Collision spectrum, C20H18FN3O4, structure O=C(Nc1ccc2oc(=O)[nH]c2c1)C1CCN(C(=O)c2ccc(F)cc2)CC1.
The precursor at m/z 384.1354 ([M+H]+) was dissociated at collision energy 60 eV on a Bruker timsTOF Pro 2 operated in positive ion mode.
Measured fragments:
| m/z | rel. int. |
|---|---|
| 74.016 | 38 |
| 75.023 | 76 |
| 95.029 | 697 |
| 123.024 | 999 |
